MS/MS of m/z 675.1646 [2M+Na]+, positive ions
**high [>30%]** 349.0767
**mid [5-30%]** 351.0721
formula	C13H18N4O2S2
instrument	Bruker timsTOF Pro 2
collision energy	20 eV
ccs	242.0
